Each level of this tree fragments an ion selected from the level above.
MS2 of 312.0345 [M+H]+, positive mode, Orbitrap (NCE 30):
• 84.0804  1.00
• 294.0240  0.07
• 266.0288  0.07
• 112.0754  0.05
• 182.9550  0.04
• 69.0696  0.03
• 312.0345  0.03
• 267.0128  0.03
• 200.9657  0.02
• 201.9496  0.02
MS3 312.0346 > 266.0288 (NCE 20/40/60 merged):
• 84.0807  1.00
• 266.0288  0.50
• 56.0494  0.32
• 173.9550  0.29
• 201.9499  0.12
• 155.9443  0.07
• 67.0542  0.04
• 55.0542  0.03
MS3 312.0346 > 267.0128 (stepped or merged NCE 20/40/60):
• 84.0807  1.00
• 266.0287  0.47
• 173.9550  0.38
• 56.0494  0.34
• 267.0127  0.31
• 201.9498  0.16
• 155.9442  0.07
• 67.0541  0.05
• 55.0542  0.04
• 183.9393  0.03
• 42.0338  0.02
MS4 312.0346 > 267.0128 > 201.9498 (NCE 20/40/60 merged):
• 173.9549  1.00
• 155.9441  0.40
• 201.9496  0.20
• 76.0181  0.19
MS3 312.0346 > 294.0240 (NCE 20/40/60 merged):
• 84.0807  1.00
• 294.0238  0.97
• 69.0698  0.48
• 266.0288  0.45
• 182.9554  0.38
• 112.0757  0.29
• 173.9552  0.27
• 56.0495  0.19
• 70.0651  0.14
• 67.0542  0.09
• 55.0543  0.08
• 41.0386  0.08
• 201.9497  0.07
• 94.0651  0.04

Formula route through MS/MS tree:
C12H15BrN3O2+ -(CH2O2)-> C11H13BrN3+
C12H15BrN3O2+ -(CH3NO)-> C11H12BrN2O+
C12H15BrN3O2+ -(H2O)-> C12H13BrN3O+
formula	C12H14BrN3O2
smiles	O=C(NC1CCCCNC1=O)c1ccc(Br)cn1
